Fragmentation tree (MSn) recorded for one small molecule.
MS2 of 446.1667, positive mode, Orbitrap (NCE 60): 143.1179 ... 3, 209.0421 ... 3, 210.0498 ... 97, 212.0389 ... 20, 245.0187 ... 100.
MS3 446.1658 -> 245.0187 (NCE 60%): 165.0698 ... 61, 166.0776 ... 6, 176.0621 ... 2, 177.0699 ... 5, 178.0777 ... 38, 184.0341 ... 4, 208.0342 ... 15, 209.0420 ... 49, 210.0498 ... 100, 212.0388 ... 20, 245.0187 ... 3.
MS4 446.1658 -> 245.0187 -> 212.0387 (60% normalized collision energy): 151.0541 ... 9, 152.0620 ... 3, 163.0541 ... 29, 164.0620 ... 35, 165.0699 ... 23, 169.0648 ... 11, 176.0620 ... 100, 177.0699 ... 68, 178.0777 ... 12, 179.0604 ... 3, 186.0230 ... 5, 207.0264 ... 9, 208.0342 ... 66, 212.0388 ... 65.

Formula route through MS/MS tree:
C23H29ClN3O2S+ -(C9H19N3O2)-> C14H10ClS+ -(HS)-> C14H9Cl+
ADDUCT	[M+H]+
FORMULA	C23H28ClN3O2S
SMILES	c12ccc(Cl)cc1CC(OCCN1CCN(CCC(N)=O)CC1)c1ccccc1S2
